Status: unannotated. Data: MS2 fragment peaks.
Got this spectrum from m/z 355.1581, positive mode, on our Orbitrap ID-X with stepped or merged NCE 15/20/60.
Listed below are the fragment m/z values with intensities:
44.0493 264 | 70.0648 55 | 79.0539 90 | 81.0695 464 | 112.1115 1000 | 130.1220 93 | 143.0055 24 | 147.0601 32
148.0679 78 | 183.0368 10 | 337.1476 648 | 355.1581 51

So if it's [M+H]+, the molecule itself is 355.1581 - 1.0073 = 354.1508 Da.
There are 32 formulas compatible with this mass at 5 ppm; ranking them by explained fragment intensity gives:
C17H24FN2O3P -0.1 ppm, 100%
C9H20F2N10OS -0.6 ppm, 100%
C18H24ClFN2O2 -0.6 ppm, 100%
C16H20F2N4O3 +1.3 ppm, 100%
Coverage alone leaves C18H24ClFN2O2 and C16H20F2N4O3 tied. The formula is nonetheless C18H24ClFN2O2 (-0.6 ppm, RDBE 7).
Explained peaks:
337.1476 C18H23ClFN2O+, loss of water (H2O)
148.0679 C10H9F+, loss of C8H16ClN2O2
147.0601 C10H8F+, loss of C8H17ClN2O2
130.1220 C7H16NO+, loss of C11H9ClFNO
112.1115 C7H14N+, loss of C11H11ClFNO2
81.0695 C6H9+, loss of C12H16ClFN2O2
79.0539 C6H7+, loss of C12H18ClFN2O2
70.0648 C4H8N+, loss of C14H17ClFNO2
44.0493 C2H6N+, loss of C16H19ClFNO2
Portions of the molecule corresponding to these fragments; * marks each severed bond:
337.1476 *C1(CN(C)C(=O)NC2CC(c3ccc(F)c(Cl)c3)C2)CCCC1
148.0679 *c1cc(C2CC(*)C2)ccc1F
147.0601 *c1cc(C2CC(*)C2)ccc1F
130.1220 *N(C)CC1(O)CCCC1
This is 3-[3-(3-chloro-4-fluorophenyl)cyclobutyl]-1-[(1-hydroxycyclopentyl)methyl]-1-methylurea (C18H24ClFN2O2): CN(CC1(O)CCCC1)C(=O)NC1CC(c2ccc(F)c(Cl)c2)C1
